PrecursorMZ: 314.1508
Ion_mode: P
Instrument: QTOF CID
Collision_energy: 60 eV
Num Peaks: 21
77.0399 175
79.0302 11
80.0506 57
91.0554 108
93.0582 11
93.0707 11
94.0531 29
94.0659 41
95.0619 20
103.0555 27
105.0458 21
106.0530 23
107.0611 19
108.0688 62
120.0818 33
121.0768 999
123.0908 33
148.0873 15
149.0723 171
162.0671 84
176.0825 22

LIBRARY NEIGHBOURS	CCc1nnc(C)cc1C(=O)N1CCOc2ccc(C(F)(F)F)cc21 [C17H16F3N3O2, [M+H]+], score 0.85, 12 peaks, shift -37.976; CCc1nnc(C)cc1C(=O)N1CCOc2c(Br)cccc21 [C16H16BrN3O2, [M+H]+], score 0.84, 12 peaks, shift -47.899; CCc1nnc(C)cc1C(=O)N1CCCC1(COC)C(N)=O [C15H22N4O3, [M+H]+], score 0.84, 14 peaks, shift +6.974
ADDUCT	[M+H]+
FORMULA	C17H19N3O3
FRAGMENTS	149.0723 C8H9N2O+; 121.0768 C7H9N2+; 77.0399 C6H5+
SMILES	CCc1nnc(C)cc1C(=O)NC(Cc1ccccc1)C(=O)O
NAME	(2R)-2-[(3-ethyl-6-methylpyridazin-4-yl)formamido]-3-phenylpropanoic acid
